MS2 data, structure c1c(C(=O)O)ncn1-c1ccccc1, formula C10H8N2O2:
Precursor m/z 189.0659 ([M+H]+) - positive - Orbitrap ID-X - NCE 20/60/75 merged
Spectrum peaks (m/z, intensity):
51.023:4%, 65.038:8%, 77.038:5%, 89.038:17%, 92.049:9%, 95.049:18%, 104.049:10%, 105.045:4%, 116.049:27%, 143.060:6%, 171.055:3%, 189.066:100%
